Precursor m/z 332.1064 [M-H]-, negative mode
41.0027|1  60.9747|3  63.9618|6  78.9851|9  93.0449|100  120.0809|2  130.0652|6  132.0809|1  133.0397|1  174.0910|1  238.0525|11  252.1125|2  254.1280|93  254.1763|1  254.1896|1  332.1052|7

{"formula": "C16H19N3O3S", "fragments": "254.1280 C15H16N3O-, 130.0652 C9H8N-, 93.0449 C5H5N2-, 78.9851 CH3O2S-, 63.9618 O2S-", "rdbe": "9", "name": "2-[2,5-dimethyl(methylsulfonyl)anilino]-N-(3-pyridinyl)acetamide", "smiles": "Cc1ccc(C)c(N(CC(=O)Nc2cccnc2)S(C)(=O)=O)c1", "instrument": "Orbitrap ID-X", "collision_energy": "merged NCE 15/20/60"}
